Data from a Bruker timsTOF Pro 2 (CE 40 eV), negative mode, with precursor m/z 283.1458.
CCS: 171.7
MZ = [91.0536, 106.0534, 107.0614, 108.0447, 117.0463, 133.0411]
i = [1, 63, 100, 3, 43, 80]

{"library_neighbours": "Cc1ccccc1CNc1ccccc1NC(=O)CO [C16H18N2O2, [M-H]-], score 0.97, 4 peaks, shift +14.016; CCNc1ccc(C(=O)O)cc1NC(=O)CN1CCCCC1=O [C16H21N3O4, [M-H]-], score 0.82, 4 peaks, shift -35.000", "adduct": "[M-H]-", "candidate_formulas": "C17H20N2O2 (+2.1 ppm), C16H25ClO2 (-4.3 ppm), C9H25ClN6S (-6.7 ppm), C14H24N2O2S (-9.8 ppm); 23 CHNOPSFCl formulas within 10 ppm", "formula": "C17H20N2O2", "precursor_ion": "C17H19N2O2-", "smiles": "Cc1ccccc1CNc1ccccc1NC(=O)C(C)O"}
